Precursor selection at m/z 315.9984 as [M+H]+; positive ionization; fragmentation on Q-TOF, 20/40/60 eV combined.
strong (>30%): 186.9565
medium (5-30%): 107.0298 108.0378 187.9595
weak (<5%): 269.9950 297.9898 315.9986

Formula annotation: C12H11BrFNO3. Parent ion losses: H2O (water) to 297.9898. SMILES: O=C(O)C1CC1C(=O)NCc1ccc(Br)c(F)c1. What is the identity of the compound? 2-{[(4-bromo-3-fluorophenyl)methyl]carbamoyl}cyclopropane-1-carboxylic acid.
